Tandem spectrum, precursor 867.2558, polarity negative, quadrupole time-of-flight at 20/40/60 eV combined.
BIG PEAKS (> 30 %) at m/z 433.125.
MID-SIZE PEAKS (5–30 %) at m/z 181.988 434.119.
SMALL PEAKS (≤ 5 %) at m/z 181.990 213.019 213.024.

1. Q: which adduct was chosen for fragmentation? [2M-H]-
2. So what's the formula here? C21H23FN2O5S
3. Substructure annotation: ester, amide, sulfonamide, benzene ring, piperidine, aryl fluoride
4. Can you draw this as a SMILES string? Fc1ccc(NC(=O)C2CCN(S(=O)(=O)c3ccccc3C(=O)OCC)CC2)cc1
